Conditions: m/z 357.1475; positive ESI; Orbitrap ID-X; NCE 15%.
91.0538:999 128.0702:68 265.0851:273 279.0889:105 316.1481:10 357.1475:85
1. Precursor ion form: [M+H]+
2. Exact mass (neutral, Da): 356.1406
3. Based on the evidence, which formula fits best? C16H24N2O5S
4. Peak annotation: 265.0851 C9H17N2O5S+; 128.0702 C6H10NO2+; 91.0538 C7H7+
5. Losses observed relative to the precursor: C7H8 (toluene) to 265.0851
6. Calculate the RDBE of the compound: 6
7. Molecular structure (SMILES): OC(=O)C1CCN(S(=O)(=O)N(CCOC)Cc2ccccc2)CC1
